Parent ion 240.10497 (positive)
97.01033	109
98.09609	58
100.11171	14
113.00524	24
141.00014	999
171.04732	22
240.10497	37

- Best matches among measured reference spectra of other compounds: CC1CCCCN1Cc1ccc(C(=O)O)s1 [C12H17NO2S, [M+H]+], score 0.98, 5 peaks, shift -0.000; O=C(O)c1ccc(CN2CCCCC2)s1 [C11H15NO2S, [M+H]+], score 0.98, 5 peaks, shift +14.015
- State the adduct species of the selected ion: [M+H]+
- Possible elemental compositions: C12H17NO2S (-1.3 ppm), C7H18ClN5S (+2.3 ppm), C10H11F2N5 (-2.3 ppm), C9H15F2NO4 (+3.3 ppm)
- What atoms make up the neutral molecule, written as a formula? C12H17NO2S
- Assign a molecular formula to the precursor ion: C12H18NO2S+
- Report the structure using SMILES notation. CC1CCCN(Cc2ccc(C(=O)O)s2)C1
- Instrument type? Orbitrap ID-X
- Collision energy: NCE 30
